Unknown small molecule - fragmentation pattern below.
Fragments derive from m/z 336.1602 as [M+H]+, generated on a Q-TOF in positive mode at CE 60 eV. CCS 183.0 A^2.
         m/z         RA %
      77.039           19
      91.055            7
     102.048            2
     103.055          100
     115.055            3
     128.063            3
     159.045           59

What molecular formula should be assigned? C21H21NO3. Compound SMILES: Cc1cccc2cc(C(=O)N3CCC(CO)(c4ccccc4)C3)oc12. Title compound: [1-(7-methyl-1-benzofuran-2-carbonyl)-3-phenylpyrrolidin-3-yl]methanol.
